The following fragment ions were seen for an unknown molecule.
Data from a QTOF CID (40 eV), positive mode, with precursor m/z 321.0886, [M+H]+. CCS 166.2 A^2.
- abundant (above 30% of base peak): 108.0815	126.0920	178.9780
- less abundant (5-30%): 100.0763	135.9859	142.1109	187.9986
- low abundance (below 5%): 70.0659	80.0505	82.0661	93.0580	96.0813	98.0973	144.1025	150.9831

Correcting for [M+H]+, the parent compound comes out at 321.0886 - 1.0073 = 320.0813 Da.
The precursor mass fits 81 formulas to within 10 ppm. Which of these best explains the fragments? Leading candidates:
C13H15F3N2O2S +2.2 ppm, 100%
C9H17N6O3PS -2.3 ppm, 100%
C11H18ClN4O3P +2.6 ppm, 96%
Fragment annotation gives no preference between C13H15F3N2O2S and C9H17N6O3PS; C13H15F3N2O2S is the formula (+2.2 ppm, RDBE 6).
Product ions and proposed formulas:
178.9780 C6H2F3OS+, loss of C7H14N2O
150.9831 C5H2F3S+, loss of C8H14N2O2
142.1109 C7H14N2O+, loss of C6H2F3OS
126.0920 C7H12NO+, loss of C6H4F3NOS
100.0763 C5H10NO+, loss of C8H6F3NOS
Answer: 1-{1-[4-(trifluoromethyl)thiophene-3-carbonyl]azetidin-3-yl}pyrrolidin-3-ol; C13H15F3N2O2S; c1scc(C(F)(F)F)c1C(=O)N1CC(N2CCC(O)C2)C1
Note: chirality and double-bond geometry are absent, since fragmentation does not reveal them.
